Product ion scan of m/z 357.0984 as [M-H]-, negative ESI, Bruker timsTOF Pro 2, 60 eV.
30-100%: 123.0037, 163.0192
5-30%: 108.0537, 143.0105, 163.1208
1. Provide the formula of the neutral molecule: C15H14F4N4O2
2. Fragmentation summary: 143.0105 C7H2F3-; 123.0037 C7HF2-
3. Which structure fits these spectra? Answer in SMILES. C1(c2ncn[nH]2)OCCC1CNC(=O)c1ccc(F)cc1C(F)(F)F
4. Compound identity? 4-fluoro-N-{[(2S,3S)-2-(1H-1,2,4-triazol-5-yl)oxolan-3-yl]methyl}-2-(trifluoromethyl)benzamide
